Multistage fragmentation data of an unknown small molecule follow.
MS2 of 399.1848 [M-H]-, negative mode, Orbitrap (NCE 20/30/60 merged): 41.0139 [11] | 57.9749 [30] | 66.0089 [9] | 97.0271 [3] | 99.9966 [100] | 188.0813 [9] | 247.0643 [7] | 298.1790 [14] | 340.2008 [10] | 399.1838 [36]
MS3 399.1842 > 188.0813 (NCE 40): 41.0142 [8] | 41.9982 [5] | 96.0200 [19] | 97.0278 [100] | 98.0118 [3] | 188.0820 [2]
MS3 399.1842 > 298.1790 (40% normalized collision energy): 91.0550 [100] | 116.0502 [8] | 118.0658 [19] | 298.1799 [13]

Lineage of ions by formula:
C21H27N4O2S- -(C2H3N3S)-> C19H24NO2-
FORMULA	C21H28N4O2S
SMILES	C(C)(C)C1CCC(C(=O)NC(Cc2ccccc2)C(=O)Nc2nncs2)CC1
